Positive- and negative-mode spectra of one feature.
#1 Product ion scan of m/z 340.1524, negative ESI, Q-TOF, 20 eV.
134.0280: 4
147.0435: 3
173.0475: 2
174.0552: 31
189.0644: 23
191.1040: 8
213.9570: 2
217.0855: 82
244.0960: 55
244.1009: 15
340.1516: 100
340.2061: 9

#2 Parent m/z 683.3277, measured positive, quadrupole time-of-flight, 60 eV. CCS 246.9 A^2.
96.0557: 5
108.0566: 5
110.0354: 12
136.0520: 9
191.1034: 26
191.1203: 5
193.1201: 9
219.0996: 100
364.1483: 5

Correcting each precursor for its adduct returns 341.1597 from 340.1524 as [M-H]-, 341.1602 from 683.3277 as [2M+H]+.
{"formula": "C16H19N7O2", "fragments": "from the [2M+H]+ precursor, 219.0996 C9H11N6O+; 193.1201 C8H13N6+; 191.1034 C8H11N6+; 136.0520 C6H6N3O+; 96.0557 C4H6N3+", "smiles": "COc1ccccc1NC(=O)c1c(C)n[nH]c1NCc1cnn(C)n1", "name": "N-(2-methoxyphenyl)-3-methyl-5-{[(2-methyl-2H-1,2,3-triazol-4-yl)methyl]amino}-1H-pyrazole-4-carboxamide"}
